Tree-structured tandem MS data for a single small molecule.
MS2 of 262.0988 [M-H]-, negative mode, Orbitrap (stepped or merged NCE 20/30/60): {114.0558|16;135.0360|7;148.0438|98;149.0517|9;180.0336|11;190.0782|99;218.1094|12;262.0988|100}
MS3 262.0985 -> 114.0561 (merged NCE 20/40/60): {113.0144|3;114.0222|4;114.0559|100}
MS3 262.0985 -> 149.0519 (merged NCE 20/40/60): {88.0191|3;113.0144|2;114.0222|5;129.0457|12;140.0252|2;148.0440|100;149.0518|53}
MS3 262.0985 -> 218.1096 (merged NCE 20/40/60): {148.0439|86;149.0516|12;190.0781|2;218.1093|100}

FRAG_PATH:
C13H13FN3O2- -(C8H5FN2)-> C5H8NO2-
C13H13FN3O2- -(C5H7NO2)-> C8H6FN2-
C13H13FN3O2- -(CO2)-> C12H13FN3-
Q: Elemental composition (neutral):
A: C13H14FN3O2
Q: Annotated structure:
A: C1CC(C(=O)O)N(Cc2nc3c(F)cccc3[nH]2)C1
